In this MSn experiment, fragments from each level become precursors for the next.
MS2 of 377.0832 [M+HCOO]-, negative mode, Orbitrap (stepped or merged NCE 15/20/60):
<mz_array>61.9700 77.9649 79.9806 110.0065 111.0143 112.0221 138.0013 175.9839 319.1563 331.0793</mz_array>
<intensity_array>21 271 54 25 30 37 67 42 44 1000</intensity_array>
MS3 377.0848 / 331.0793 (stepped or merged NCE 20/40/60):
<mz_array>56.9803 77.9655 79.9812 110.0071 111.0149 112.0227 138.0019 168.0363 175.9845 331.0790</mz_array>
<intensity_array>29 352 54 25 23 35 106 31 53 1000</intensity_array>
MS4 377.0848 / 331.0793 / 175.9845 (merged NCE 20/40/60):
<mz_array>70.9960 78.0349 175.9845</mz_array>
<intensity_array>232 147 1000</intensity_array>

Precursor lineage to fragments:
C14H21N2O6S2-, minus CH2O2 gives C13H19N2O4S2-, minus C8H13NO2 gives C5H6NO2S2-
Identify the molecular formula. C13H20N2O4S2
Tentative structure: Cc1cc(S(N)(=O)=O)sc1C(=O)N(C)CC1CCCOC1
